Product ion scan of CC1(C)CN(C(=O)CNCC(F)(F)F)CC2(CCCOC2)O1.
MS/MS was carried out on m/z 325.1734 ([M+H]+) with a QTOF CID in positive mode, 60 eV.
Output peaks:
77.0395	7
79.0549	8
82.0660	5	C5H8N+
84.0814	20	C5H10N+
92.0314	80	C3H4F2N+
97.0654	29	C6H9O+
108.0819	4
112.0377	100	C3H5F3N+
122.0970	2	C8H12N+
124.1126	2	C8H14N+
